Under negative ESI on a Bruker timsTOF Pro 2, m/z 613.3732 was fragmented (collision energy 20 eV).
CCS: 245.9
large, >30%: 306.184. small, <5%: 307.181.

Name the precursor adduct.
[2M-H]-
Anyone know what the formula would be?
C16H25N3O3
